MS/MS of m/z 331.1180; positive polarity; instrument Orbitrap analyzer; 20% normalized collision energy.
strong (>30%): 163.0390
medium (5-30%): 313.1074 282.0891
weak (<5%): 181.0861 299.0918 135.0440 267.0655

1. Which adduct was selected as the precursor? [M+H-H2O]+
2. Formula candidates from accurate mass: C18H20O7 (+1.1 ppm), C16H25FO3S2 (-4.7 ppm), C15H12N10O (+5.0 ppm); 44 CHNOPSFCl formulas within 5 ppm
3. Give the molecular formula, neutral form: C18H20O7
4. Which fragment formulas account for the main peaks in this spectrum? 313.1074 C18H17O5+, 282.0891 C17H14O4+, 181.0861 C10H13O3+, 163.0390 C9H7O3+
5. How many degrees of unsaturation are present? 9
6. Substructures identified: alcohol; methoxy; benzene ring
7. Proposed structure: COc1cc(C(O)c2cc3c(cc2CO)OCO3)cc(OC)c1OC
